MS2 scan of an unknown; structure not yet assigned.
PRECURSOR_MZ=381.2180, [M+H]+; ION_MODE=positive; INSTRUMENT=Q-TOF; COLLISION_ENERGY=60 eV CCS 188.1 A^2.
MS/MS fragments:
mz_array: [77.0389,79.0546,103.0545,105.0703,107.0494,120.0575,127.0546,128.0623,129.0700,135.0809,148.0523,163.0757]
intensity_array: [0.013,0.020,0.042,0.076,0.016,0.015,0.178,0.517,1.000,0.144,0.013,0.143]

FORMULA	C23H28N2O3
SMILES	COc1ccc2c(c1)CC(C(=O)NCC1(N(C)C)Cc3ccccc3C1)CO2
